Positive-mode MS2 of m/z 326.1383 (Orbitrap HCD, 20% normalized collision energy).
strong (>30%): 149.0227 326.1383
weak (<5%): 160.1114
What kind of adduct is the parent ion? [M+H]+
Formula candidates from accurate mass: C19H19NO4 (-1.2 ppm), C10H21FN5O4P (-1.5 ppm), C20H20FNS (+3.0 ppm), C13H25Cl2N3O2 (-4.2 ppm), C12H16F5N5 (-4.8 ppm); 24 CHNOPSFCl formulas within 5 ppm
So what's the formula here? C19H19NO4
Degrees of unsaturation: 11
Can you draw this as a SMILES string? CN(CC1Cc2ccccc2CO1)C(=O)c1ccc2c(c1)OCO2
